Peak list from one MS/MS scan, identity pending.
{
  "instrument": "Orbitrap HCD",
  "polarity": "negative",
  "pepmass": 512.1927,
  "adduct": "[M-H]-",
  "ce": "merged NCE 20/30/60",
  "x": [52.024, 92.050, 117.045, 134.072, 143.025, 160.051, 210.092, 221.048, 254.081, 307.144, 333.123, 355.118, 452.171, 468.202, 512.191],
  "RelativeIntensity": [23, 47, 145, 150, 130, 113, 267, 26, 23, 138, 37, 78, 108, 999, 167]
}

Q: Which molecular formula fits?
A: C28H27N5O5
Q: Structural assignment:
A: C=Cc1cc(C(=O)Nc2ccc(C(=N)N)cc2)c(-c2ccc(C(=O)NCC3CC3)nc2C(=O)O)cc1OC
Q: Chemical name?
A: Avoralstat
